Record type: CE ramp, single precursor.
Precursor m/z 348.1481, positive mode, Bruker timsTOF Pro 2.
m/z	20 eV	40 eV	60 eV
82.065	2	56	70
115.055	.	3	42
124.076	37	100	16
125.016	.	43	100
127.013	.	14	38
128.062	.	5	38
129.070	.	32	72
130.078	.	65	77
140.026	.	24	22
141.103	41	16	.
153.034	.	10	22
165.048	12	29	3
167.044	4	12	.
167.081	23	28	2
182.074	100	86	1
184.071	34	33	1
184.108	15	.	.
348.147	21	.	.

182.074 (C10H13ClN+) rules the low-energy spectrum, and 125.016 (C7H6Cl+) rules the high-energy one.
adduct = [M+H]+
fragments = 184.108 C8H14N3O2+; 182.074 C10H13ClN+; 167.081 C8H11N2O2+; 165.048 C10H10Cl+; 153.034 C11H5O+; 141.103 C7H13N2O+; 130.078 C10H10+; 129.070 C10H9+
formula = C18H22ClN3O2
smiles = Cc1noc(C)c1CCNC(=O)NCC1(c2cccc(Cl)c2)CC1
